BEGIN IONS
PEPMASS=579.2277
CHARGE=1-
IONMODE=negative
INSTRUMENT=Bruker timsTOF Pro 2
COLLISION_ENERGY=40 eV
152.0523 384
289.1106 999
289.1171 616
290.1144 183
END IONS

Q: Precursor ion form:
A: [2M-H]-
Q: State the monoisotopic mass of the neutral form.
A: 290.1179
Q: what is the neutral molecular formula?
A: C14H15FN4O2
Q: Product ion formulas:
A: 289.1106 C14H14FN4O2-
Q: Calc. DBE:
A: 9
